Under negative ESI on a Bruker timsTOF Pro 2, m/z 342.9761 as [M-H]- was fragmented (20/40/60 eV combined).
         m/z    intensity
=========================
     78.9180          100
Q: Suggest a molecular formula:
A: C12H13BrN2O3S
Q: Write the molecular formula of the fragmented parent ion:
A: C12H12BrN2O3S-
Q: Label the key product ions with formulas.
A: 78.9180 Br-
Q: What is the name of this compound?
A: ethyl 5-bromo-2-(hex-5-ynamido)-1,3-thiazole-4-carboxylate
Q: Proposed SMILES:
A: C#CCCCC(=O)Nc1nc(C(=O)OCC)c(Br)s1
